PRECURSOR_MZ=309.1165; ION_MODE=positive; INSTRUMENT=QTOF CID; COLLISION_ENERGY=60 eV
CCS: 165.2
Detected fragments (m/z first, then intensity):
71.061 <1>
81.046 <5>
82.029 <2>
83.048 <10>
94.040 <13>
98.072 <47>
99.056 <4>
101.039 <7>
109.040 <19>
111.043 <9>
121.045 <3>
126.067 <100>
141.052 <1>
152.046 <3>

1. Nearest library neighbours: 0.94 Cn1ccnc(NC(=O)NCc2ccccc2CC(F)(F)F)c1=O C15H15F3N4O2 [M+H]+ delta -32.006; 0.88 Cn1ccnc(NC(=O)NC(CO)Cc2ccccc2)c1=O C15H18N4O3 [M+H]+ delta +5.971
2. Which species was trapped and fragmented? [M+H]+
3. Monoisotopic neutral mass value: 308.1085
4. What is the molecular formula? C14H14F2N4O2
5. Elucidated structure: Cn1ccnc(NC(=O)NCCc2cc(F)cc(F)c2)c1=O
